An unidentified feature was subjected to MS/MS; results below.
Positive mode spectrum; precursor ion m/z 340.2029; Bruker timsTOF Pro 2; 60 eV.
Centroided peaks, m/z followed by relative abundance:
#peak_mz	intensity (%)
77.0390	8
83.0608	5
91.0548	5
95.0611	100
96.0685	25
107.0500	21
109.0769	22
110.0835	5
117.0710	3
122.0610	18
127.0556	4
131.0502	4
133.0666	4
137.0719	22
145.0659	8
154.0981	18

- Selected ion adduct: [M+H]+
- Give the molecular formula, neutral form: C20H25N3O2
- SMILES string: Cn1cncc1CCC(=O)NC1CC2(CCCC2)Oc2ccccc21
